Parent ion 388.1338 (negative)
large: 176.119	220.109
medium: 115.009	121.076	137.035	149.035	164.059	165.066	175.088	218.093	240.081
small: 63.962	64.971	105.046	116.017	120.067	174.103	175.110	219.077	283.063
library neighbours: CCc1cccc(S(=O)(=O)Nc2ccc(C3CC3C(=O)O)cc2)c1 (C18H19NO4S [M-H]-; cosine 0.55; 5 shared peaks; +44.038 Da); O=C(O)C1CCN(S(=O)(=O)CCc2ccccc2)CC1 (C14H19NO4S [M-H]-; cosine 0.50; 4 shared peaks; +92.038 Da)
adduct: [M-H]-
formula: C19H23N3O4S
precursor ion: C19H22N3O4S-
fragments: 220.109 C11H14N3O2-, 176.119 C10H14N3-, 165.066 C8H9N2O2-, 149.035 C7H5N2O2-, 137.035 C6H5N2O2-
smiles: Cc1ccccc1CS(=O)(=O)NC1CCN(c2ccc(C(=O)O)cn2)CC1
instrument: Bruker timsTOF Pro 2
collision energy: 40 eV
ccs: 196.7
